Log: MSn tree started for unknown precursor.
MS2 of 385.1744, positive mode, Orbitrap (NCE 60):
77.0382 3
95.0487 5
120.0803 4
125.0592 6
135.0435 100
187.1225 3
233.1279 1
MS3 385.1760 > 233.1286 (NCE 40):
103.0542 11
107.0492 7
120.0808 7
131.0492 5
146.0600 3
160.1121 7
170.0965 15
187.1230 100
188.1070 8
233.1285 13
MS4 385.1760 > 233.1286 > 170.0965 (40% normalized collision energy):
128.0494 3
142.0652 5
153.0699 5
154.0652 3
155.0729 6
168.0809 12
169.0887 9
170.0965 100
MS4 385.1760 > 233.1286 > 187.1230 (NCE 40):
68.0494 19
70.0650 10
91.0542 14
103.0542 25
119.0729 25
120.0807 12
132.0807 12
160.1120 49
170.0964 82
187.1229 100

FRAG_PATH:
C21H25N2O5+ -(C8H8O3)-> C13H17N2O2+ -(CH5NO2)-> C12H12N+
C21H25N2O5+ -(C8H8O3)-> C13H17N2O2+ -(CH2O2)-> C12H15N2+
{"adduct": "[M+H]+", "formula": "C21H24N2O5", "smiles": "c1cccc(CC(NC(=O)CCCNC(=O)c2ccc(OC)cc2)C(=O)O)c1"}
